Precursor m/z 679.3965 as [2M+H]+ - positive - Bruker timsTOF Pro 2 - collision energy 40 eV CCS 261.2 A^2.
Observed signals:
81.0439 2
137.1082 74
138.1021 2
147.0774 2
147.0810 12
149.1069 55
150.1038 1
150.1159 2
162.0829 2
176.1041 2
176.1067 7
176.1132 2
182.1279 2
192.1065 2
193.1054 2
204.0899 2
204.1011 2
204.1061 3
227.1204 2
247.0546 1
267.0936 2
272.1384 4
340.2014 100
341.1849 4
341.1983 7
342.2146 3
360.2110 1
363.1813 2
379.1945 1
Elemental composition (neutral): C20H25N3O2. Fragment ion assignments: 340.2014 C20H26N3O2+, 176.1067 C11H14NO+, 149.1069 C9H13N2+, 147.0810 C10H11O+, 137.1082 C8H13N2+. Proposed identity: N-{[1-(cyclobutylmethyl)-1H-pyrazol-4-yl]methyl}-7-methoxy-2,3-dihydro-1H-indene-1-carboxamide. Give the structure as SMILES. COc1cccc2c1C(C(=O)NCc1cnn(CC3CCC3)c1)CC2.
